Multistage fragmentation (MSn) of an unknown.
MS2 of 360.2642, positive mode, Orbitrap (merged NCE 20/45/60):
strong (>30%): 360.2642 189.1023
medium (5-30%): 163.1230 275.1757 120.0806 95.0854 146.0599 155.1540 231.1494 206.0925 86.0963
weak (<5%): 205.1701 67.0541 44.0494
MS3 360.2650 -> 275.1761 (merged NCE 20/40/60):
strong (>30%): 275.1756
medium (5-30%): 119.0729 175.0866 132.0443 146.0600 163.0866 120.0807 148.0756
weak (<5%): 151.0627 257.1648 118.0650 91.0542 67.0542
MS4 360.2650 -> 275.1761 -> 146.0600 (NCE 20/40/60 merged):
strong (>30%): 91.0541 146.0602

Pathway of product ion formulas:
C21H34N3O2+ -(C5H11N)-> C16H23N2O2+ -(C7H15NO)-> C9H8NO+
1. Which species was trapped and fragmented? [M+H]+
2. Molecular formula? C21H33N3O2
3. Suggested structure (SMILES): CC(C)N1CCN(c2ccc(C(=O)NCC3CCCCC3O)cc2)CC1
